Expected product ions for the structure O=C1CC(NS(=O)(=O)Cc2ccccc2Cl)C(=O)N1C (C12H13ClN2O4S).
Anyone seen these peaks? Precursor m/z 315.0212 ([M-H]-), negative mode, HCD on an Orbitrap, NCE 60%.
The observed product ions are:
dominant [above 30% of base peak]: [63.9619]
intermediate [5-30%]: [78.9728; 125.0158; 92.0501]
minor [below 5%]: [120.0450; 79.9569; 116.0501]
